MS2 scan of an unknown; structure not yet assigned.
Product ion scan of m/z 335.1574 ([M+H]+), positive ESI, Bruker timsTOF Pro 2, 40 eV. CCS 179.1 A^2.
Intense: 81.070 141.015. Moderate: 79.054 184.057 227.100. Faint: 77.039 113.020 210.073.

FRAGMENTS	227.100 C11H13F2N2O+; 184.057 C9H8F2NO+; 141.015 C7H3F2O+; 81.070 C6H9+; 79.054 C6H7+
FORMULA	C18H20F2N2O2
RDBE	9
SMILES	O=C(c1ccc(F)cc1F)N1CCN(C(=O)C2CC=CCC2)CC1
NAME	1-(cyclohex-3-ene-1-carbonyl)-4-(2,4-difluorobenzoyl)piperazine
